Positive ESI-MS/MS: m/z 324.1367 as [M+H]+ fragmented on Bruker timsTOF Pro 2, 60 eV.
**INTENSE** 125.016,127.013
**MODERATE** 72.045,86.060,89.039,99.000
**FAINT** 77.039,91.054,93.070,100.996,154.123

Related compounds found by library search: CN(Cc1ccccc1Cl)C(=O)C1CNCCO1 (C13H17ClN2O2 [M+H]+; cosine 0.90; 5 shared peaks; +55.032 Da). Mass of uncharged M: 323.1288. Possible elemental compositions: C17H22ClNO3 (+1.9 ppm), C15H19ClFN5 (-5.8 ppm), C12H22FN3O4S (-6.4 ppm), C12H20ClF2N5O (-9.3 ppm); 42 CHNOPSFCl formulas within 10 ppm. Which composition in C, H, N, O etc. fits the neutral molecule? C17H22ClNO3. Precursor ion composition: C17H23ClNO3+. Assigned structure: O=C(Cc1cccc(Cl)c1)N1CCOCC1C1CCCC1O.
